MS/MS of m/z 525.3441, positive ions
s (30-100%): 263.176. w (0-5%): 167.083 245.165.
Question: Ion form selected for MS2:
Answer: [2M+H]+
Question: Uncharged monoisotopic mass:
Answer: 262.1681
Question: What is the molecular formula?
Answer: C15H22N2O2
Question: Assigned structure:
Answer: C(C1CCCCC1)N(C)C(=O)c1cc(C)[nH]c(=O)c1
Question: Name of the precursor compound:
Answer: N-(cyclohexylmethyl)-2-hydroxy-N,6-dimethylpyridine-4-carboxamide
Question: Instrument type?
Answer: Bruker timsTOF Pro 2
Question: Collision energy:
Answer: stepped 20/40/60 eV
Question: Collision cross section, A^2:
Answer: 239.6
